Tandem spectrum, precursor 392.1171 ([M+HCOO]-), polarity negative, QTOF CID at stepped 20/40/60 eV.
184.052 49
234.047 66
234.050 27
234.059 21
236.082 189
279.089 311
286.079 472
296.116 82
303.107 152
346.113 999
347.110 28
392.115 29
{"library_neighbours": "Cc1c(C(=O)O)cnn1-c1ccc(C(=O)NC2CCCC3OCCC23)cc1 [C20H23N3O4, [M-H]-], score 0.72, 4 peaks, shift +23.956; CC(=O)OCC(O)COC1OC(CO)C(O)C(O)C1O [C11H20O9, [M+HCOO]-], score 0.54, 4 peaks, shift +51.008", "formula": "C16H15F2N5O2", "precursor_ion": "C17H16F2N5O4-", "groups": "nitrile, urea, benzene ring, pyridine, pyrrolidine", "smiles": "N#Cc1cnc2ccc(OC(F)F)cc2c1N1CCC(NC(N)=O)C1"}
